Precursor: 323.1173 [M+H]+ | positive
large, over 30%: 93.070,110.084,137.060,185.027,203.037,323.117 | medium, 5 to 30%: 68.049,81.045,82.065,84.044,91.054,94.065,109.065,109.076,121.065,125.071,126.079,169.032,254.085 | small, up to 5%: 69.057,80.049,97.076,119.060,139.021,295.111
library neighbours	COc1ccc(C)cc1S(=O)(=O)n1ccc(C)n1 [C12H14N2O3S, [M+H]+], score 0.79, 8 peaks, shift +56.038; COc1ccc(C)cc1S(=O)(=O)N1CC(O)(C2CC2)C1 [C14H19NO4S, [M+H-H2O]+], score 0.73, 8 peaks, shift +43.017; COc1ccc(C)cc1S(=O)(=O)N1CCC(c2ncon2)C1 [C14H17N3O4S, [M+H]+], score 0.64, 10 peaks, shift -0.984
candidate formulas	C14H18N4O3S (+0.2 ppm), C12H12F2N8O (-0.6 ppm), C15H11FN8 (+3.0 ppm), C7H21ClFN6O3P (+4.6 ppm); 30 CHNOPSFCl formulas within 5 ppm
formula	C14H18N4O3S
precursor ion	C14H19N4O3S+
fragments	254.085 C12H16NO3S+, 185.027 C8H9O3S+, 121.065 C8H9O+, 93.070 C7H9+, 68.049 C4H6N+
smiles	COc1ccc(C)cc1S(=O)(=O)N1CCC(n2ccnn2)C1
instrument	Orbitrap ID-X
collision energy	20% (normalized)
